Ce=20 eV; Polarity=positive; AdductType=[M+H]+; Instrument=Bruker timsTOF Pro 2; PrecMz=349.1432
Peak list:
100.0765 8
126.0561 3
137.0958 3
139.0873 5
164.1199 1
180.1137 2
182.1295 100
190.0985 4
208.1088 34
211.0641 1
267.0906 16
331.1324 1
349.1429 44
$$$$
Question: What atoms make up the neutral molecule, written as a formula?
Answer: C17H21ClN4O2
Question: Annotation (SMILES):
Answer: Cc1cccc(NC(=O)N2CCOC(C)(c3cnn(C)c3)C2)c1Cl
